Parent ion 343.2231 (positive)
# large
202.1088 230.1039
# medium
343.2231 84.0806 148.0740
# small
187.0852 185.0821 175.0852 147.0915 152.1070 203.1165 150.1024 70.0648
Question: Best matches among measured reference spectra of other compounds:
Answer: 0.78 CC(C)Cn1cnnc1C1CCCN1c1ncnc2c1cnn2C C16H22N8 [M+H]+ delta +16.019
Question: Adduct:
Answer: [M+H]+
Question: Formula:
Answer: C18H26N6O
Question: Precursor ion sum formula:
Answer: C18H27N6O+
Question: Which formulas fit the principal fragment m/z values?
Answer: 230.1039 C11H12N5O+; 202.1088 C10H12N5+; 187.0852 C9H9N5+; 185.0821 C10H9N4+; 84.0806 C5H10N+
Question: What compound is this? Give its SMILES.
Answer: Cn1cnc2c(N3CCCC3C(=O)NCC3CCCCC3)ncnc21
Question: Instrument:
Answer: Orbitrap ID-X
Question: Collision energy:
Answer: merged NCE 20/30/60
